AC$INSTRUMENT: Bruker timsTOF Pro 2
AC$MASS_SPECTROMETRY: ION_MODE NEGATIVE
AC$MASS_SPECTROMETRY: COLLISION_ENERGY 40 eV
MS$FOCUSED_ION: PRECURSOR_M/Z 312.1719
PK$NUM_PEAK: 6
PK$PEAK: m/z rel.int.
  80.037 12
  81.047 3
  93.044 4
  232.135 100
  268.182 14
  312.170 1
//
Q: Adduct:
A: [M-H]-
Q: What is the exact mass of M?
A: 313.1790
Q: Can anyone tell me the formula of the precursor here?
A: C18H22N3O2-
Q: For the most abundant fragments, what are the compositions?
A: 268.182 C17H22N3-, 232.135 C14H18NO2-, 93.044 C5H5N2-, 81.047 C4H5N2-, 80.037 C4H4N2-
Q: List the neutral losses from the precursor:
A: CO2 (carbon dioxide) to 268.182
Q: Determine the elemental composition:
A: C18H23N3O2
Q: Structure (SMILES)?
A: O=C(O)CC(c1ccccc1)C1CCN(Cc2cc[nH]n2)CC1
